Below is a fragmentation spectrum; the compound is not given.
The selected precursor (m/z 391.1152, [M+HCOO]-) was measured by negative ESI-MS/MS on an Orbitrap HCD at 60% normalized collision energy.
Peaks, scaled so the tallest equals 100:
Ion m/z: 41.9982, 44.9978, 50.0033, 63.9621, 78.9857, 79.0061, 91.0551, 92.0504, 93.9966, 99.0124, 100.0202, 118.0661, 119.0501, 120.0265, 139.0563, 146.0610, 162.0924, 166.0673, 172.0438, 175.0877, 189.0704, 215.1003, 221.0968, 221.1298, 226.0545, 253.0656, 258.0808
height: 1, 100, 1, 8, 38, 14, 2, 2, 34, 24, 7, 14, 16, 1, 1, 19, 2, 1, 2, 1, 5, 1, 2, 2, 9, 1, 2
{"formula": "C12H21F3N2O4S", "smiles": "N1(S(C)(=O)=O)CCC(CNC(=O)CCC(F)(F)F)(OC)CC1"}
